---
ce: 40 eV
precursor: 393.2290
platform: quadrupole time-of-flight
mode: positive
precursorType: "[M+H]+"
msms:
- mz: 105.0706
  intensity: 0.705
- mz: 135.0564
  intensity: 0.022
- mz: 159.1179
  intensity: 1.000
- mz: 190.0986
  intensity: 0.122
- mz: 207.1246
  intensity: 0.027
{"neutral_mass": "392.2212", "precursor_ion": "C23H29N4O2+", "fragments": "190.0986 C10H12N3O+; 159.1179 C12H15+; 105.0706 C8H9+", "formula": "C23H28N4O2", "rdbe": "12", "groups": "amide; aniline nitrogen; benzene ring; pyridine; piperazine", "smiles": "c1(C)cccc(C2(C(=O)N3CCN(c4ncccc4C(N)=O)CC3)CCCC2)c1"}
